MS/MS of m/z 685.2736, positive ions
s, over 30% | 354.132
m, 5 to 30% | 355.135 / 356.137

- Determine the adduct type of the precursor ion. [2M+Na]+
- Monoisotopic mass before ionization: 331.1420
- Suggest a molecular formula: C18H21NO5
- Precursor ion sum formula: C36H42N2NaO10+
- Product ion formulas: 354.132 C18H21NNaO5+
- Instrument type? Bruker timsTOF Pro 2
- Energy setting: 40 eV
- Collision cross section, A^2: 253.1
